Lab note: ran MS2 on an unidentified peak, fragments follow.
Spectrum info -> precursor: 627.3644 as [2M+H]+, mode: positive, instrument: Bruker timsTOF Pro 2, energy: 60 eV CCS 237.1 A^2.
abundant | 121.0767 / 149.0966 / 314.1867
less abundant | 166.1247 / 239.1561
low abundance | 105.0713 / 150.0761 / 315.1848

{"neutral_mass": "313.1790", "formula": "C18H23N3O2", "smiles": "Cc1cc(CCNC(=O)C2CCCc3[nH]ncc32)cc(C)c1O"}
